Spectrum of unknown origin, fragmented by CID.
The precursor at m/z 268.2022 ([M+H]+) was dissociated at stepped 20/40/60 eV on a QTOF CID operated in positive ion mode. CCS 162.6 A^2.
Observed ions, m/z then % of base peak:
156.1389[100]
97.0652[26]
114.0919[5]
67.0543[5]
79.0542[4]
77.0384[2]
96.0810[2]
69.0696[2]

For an [M+H]+ ion, the uncharged species has mass 268.2022 - 1.0073 = 267.1949 Da.
The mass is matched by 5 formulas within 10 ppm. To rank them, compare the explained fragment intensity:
C14H25N3O2 +0.9 ppm, 100%
C7H25N9S -1.6 ppm, 73%
C7H22FN9O +6.7 ppm, 73%
C11H26FN3O3 -3.4 ppm, 0%
C9H26ClN7 +4.1 ppm, 0%
Fragments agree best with C14H25N3O2, which has 4 rings plus double bonds and a +0.9 ppm error.
Product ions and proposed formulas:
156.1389 C9H18NO+, loss of C5H8N2O
114.0919 C6H12NO+, loss of C8H14N2O
97.0652 C6H9O+, loss of C8H17N3O
79.0542 C6H7+, loss of C8H19N3O2
67.0543 C5H7+, loss of C9H19N3O2
Bond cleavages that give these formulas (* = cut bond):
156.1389 *C(NC(C)C)C1CCOCC1
114.0919 *NC(*)C1CCOCC1
97.0652 *C(*)C1CCOCC1
Solution: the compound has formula C14H25N3O2 and SMILES CC(C)NC(c1nc(C(C)C)no1)C1CCOCC1.
